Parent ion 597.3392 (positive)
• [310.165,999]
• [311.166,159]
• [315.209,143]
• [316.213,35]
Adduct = [2M+Na]+
Formula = C15H21N5O
Precursor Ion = C30H42N10NaO2+
Fragments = 310.165 C15H21N5NaO+
Instrument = Bruker timsTOF Pro 2
Collision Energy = 40 eV
Ccs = 241.6
